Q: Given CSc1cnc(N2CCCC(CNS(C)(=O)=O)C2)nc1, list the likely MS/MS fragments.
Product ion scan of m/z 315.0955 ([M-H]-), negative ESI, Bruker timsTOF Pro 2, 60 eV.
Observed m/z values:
m/z  INTENSITY
138.0128  100
164.0290  87
192.0603  32
125.0041  18
109.9939  4
93.9974  4
152.0290  3
150.0129  3
135.9965  3
91.9806  3
165.0375  2
63.9638  2
CCS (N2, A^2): 181.2
